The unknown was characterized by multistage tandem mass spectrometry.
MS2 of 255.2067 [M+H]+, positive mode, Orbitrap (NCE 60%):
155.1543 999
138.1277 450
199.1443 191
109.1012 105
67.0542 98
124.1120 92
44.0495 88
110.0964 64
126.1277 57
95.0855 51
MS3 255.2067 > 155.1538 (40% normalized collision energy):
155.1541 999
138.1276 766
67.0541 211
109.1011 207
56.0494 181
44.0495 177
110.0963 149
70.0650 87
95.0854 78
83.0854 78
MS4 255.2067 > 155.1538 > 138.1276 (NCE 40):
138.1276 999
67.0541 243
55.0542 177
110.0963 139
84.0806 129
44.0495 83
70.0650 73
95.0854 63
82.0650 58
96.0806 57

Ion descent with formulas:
C14H27N2O2+ -(C5H8O2)-> C9H19N2+ -(H3N)-> C9H16N+
Formula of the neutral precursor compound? C14H26N2O2
Proposed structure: O=C(OC(C)(C)C)N1CCC2(CCCNC2)CC1
